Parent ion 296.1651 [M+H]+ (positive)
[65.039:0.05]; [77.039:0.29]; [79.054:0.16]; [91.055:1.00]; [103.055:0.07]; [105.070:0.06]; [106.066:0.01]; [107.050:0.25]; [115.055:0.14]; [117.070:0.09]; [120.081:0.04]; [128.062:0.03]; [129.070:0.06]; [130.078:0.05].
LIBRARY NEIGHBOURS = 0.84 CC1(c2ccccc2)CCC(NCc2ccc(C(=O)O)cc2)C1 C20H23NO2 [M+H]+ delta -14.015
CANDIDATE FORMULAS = C19H21NO2 (+2.0 ppm), C9H22FN7OS (-4.2 ppm), C14H21F4NO (+6.4 ppm); 18 CHNOPSFCl formulas within 10 ppm
FORMULA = C19H21NO2
FRAGMENTS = 117.070 C9H9+, 115.055 C9H7+, 107.050 C7H7O+, 105.070 C8H9+, 103.055 C8H7+, 91.055 C7H7+, 79.054 C6H7+, 77.039 C6H5+
RDBE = 10
SMILES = O=C(Cc1ccccc1O)NC(Cc1ccccc1)C1CC1
NAME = N-(1-cyclopropyl-2-phenylethyl)-2-(2-hydroxyphenyl)acetamide
INSTRUMENT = Bruker timsTOF Pro 2
COLLISION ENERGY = 60 eV
CCS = 168.4
